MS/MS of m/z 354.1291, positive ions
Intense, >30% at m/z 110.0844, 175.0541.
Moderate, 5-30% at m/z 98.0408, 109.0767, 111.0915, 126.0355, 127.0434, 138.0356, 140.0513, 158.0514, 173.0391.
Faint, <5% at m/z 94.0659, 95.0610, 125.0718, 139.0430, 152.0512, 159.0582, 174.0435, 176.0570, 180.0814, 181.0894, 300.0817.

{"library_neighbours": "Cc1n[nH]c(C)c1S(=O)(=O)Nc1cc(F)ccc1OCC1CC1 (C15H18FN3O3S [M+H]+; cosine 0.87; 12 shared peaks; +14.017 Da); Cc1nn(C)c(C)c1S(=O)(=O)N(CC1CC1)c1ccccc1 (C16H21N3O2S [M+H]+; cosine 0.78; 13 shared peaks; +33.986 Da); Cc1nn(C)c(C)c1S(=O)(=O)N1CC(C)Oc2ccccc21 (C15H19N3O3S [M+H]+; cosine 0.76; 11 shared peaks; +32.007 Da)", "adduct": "[M+H]+", "neutral_mass": "353.1209", "candidate_formulas": "C11H23F4N3OS2 (-0.1 ppm), C16H20FN3O3S (+2.5 ppm), C19H16F5N (+4.3 ppm), C14H24ClNO7 (-6.5 ppm), C9H21ClN9O2P (-7.4 ppm); 81 CHNOPSFCl formulas within 10 ppm", "formula": "C16H20FN3O3S", "rdbe": "8", "smiles": "Cc1nn(C)c(C)c1S(=O)(=O)Nc1cc(F)ccc1OCC1CC1", "name": "N-[2-(cyclopropylmethoxy)-5-fluorophenyl]-1,3,5-trimethyl-1H-pyrazole-4-sulfonamide", "instrument": "Bruker timsTOF Pro 2", "collision_energy": "40 eV", "ccs": "178.0"}
